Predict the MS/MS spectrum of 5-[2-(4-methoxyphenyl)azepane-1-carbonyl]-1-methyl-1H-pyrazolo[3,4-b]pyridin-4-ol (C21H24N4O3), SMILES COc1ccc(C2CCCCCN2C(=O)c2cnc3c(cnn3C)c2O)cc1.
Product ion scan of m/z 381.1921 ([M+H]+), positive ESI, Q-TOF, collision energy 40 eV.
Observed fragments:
m/z (Th)	norm. int. %	label
81.0702	2.4	C6H9+
121.0653	83.6	C8H9O+
147.0810	23.6	C10H11O+
148.0517	3.4	C7H6N3O+
175.0623	5.3	C8H7N4O+
176.0462	100.0	C8H6N3O2+
189.1279	2.7	C13H17O+
206.1548	8.6	C13H20NO+
CCS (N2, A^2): 185.2
